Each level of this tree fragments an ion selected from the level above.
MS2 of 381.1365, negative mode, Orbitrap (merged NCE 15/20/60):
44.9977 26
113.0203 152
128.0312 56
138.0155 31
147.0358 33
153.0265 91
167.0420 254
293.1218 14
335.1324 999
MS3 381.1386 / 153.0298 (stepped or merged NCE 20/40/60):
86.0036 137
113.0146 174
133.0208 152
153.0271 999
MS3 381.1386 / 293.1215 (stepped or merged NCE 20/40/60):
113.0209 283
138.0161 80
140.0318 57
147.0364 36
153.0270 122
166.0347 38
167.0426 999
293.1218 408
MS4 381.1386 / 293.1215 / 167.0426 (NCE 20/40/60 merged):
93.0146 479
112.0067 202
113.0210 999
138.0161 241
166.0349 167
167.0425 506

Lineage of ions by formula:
C17H19F2N4O4-, minus C3H4O3 gives C14H15F2N4O-, minus C6H10N2O gives C8H5F2N2-
Adduct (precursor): [M+HCOO]-
Give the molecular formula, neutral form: C16H18F2N4O2
SMILES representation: CC(=O)N1CCC(NC(=O)Cn2cnc3cc(F)c(F)cc32)CC1
